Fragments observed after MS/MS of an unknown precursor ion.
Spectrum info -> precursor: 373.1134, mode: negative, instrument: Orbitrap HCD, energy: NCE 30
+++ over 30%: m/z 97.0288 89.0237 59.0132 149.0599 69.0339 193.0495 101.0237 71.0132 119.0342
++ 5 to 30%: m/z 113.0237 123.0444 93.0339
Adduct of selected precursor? [M-H]-. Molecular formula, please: C16H22O10. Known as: Secologanic acid. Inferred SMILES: C=CC1C(OC2OC(CO)C(O)C(O)C2O)OC=C2C(=O)OC(O)CC21. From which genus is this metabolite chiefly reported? Sinoadina.
